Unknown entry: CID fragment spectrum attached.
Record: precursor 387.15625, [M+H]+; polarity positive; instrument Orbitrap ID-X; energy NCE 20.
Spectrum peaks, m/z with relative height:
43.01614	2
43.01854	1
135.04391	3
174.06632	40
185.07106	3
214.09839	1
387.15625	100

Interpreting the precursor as [M+H]+ gives M = 387.15625 - 1.0073, i.e. 386.1490 Da.
5 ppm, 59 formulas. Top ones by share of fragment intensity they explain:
C21H18N6O2 -0.4 ppm, 100%
C13H22N8O4S +1.3 ppm, 100%
C18H19FN6O3 -3.3 ppm, 100%
Equal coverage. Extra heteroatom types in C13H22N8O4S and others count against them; C21H18N6O2 stands (-0.4 ppm, RDBE 16).
Fragment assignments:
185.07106 C11H9N2O+, loss of C10H10N4O
174.06632 C9H8N3O+, loss of C12H11N3O
Parts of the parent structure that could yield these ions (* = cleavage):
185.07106 *C(=O)c1cnn(-c2ccccc2)c1C
Output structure Cc1c(C(=O)N2CC(c3nc(-c4ccncc4)no3)C2)cnn1-c1ccccc1, formula C21H18N6O2.
